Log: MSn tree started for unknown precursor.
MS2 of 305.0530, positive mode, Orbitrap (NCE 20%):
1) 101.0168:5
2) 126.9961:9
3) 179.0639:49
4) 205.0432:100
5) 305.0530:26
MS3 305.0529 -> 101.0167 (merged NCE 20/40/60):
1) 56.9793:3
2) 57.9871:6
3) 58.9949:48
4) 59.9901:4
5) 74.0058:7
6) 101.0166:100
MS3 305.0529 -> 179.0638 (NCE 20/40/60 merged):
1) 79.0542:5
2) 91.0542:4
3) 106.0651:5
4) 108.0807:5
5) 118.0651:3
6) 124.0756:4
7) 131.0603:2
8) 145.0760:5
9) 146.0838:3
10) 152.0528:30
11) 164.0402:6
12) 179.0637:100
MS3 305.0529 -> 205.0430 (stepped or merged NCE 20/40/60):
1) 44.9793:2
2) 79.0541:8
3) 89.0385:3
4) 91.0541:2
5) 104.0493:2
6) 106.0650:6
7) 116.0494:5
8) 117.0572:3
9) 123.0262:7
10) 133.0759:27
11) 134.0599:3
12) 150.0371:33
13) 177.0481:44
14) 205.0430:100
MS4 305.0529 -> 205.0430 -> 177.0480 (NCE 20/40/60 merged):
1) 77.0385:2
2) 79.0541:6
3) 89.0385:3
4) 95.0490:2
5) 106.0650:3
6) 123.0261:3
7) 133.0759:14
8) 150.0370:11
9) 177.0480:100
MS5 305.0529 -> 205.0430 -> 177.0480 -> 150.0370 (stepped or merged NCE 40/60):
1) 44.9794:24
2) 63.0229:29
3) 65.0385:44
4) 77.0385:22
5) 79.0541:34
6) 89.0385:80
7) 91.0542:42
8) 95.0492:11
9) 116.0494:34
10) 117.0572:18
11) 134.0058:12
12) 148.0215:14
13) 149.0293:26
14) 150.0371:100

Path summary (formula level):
C13H13N4OS2+ -(C10H8N2OS)-> C3H5N2S+
C13H13N4OS2+ -(C4H2N2OS)-> C9H11N2S+
C13H13N4OS2+ -(C3H4N2S)-> C10H9N2OS+ -(CO)-> C9H9N2S+ -(CHN)-> C8H8NS+
Fragmented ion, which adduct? [M+H]+
What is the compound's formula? C13H12N4OS2
Candidate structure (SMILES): Cc1cc(C)c2c(N)c(C(=O)Nc3nccs3)sc2n1
